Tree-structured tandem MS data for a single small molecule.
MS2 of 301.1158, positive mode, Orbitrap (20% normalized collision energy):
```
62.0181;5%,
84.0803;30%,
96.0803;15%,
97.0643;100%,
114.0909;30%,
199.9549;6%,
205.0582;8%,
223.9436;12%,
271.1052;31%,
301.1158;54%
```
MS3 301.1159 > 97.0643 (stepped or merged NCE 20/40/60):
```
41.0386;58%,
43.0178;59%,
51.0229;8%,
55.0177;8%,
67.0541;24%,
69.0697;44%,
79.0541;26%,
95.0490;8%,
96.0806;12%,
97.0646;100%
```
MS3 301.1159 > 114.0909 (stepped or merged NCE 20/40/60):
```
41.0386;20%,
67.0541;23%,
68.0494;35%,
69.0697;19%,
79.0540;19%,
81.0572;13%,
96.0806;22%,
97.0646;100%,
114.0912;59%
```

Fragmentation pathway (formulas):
C14H16F3N2O2+ -(C8H7F3N2O)-> C6H9O+
C14H16F3N2O2+ -(C8H4F3NO)-> C6H12NO+
ADDUCT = [M+H-H2O]+
FORMULA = C14H17F3N2O3
SMILES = O=C(NCC1(O)CCOCC1)Nc1ccccc1C(F)(F)F
